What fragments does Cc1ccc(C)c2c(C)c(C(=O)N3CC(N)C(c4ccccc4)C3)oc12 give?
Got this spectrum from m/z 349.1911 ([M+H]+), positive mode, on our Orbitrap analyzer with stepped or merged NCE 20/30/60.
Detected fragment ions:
91.0539 [16]; 116.0618 [7]; 129.0697 [5]; 131.0853 [23]; 146.0963 [5]; 187.0753 [100]; 189.1022 [12]; 349.1909 [27]
